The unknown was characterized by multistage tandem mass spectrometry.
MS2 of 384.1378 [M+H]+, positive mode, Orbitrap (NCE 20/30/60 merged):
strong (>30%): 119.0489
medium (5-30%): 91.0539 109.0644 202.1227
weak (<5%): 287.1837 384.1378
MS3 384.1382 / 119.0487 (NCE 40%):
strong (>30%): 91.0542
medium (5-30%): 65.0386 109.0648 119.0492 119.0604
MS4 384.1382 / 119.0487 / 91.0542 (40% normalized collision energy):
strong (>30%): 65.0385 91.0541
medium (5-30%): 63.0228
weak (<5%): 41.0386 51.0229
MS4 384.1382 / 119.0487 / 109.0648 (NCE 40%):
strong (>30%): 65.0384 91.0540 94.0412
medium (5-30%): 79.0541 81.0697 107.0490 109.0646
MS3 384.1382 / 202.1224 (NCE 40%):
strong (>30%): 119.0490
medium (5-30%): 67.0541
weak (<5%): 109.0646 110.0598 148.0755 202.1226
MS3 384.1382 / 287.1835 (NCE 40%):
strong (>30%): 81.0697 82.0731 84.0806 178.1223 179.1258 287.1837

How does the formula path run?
C20H22N3O3S+, minus C12H15N3O2S gives C8H7O+, minus CO gives C7H7+
C20H22N3O3S+, minus C7H6N2O2S gives C13H16NO+
What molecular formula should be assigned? C20H21N3O3S
SMILES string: Cc1ccc(C(=O)N2CCC(N=C3NS(=O)(=O)c4ccccc43)CC2)cc1
